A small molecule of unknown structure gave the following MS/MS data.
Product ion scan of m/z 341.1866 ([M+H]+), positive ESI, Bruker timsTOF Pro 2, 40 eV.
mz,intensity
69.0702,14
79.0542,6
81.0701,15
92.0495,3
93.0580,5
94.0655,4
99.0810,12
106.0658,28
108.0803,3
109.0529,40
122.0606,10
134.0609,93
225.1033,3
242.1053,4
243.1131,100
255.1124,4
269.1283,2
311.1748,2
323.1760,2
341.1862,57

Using [M+H]+, the arithmetic 341.1866 - 1.0073 gives 340.1793 Da for M.
Formula: C20H24N2O3, +1.9 ppm, RDBE 10 (one of 41 candidates at 10 ppm).
Fragment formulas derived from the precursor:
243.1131 C14H15N2O2+, loss of C6H10O
134.0609 C8H8NO+, loss of C12H17NO2
109.0529 C6H7NO+, loss of C14H18NO2
106.0658 C7H8N+, loss of C13H17NO3
99.0810 C6H11O+, loss of C14H14N2O2
81.0701 C6H9+, loss of C14H16N2O3
69.0702 C5H9+, loss of C15H16N2O3
Candidate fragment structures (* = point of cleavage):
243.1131 *Oc1ccc(NC(=O)CCc2cccnc2)cc1
134.0609 *C(=O)CCc1cccnc1
109.0529 *Nc1ccc(O*)cc1
106.0658 *CCc1cccnc1
Taken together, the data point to O=C(CCc1cccnc1)Nc1ccc(OCC2CCOCC2)cc1 (C20H24N2O3).
